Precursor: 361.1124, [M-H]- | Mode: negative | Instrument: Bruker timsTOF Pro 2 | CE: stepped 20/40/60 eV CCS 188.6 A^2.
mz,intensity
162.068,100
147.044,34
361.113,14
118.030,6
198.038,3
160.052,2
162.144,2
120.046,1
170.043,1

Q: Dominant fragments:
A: 162.068 C8H8N3O-
Q: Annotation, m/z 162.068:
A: C8H8N3O-
Q: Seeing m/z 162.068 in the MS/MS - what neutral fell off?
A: C9H7F2NO2
Q: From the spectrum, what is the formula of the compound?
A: C17H16F2N4O3
Q: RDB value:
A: 11
Q: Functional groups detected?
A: urea; benzene ring; furan; pyrazole
Q: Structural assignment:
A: Cn1nc(-c2ccco2)cc1NC(=O)NCc1cccc(OC(F)F)c1
